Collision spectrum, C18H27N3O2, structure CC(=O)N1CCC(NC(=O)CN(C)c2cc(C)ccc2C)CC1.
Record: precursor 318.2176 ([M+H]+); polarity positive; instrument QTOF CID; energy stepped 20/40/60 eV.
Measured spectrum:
77.039 : 2
79.055 : 3
105.070 : 6
118.066 : 4
120.082 : 3
132.081 : 11
133.089 : 7
135.104 : 2
148.113 : 100
318.218 : 23
